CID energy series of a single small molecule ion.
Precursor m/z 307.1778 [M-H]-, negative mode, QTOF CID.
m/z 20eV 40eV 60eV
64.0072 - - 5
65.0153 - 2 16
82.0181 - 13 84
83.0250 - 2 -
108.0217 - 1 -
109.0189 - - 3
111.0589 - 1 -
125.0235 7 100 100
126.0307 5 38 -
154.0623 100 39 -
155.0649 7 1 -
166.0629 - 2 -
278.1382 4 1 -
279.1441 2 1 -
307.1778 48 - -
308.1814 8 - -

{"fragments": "154.0623 C6H8N3O2-, 82.0181 C3H2N2O-, 65.0153 C3HN2-", "formula": "C15H24N4O3", "smiles": "CCOc1cc(C(=O)NCCC(=O)NC2CCCCC2)n[nH]1"}
